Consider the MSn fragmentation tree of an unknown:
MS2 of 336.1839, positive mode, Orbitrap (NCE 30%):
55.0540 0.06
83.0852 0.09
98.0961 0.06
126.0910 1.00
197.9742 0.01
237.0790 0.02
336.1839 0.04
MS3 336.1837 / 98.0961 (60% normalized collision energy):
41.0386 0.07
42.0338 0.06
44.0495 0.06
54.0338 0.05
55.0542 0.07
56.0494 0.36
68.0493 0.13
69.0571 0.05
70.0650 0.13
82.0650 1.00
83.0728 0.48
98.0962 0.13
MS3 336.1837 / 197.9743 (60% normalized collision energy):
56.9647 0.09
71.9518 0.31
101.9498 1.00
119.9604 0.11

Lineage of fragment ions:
C18H27ClN3O+, minus C12H15ClN2O gives C6H12N+
Precursor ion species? [M+H]+
Elemental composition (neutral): C18H26ClN3O
Structure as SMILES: Cc1ccc(N2CCN(C(=O)N3CCCCCC3)CC2)cc1Cl
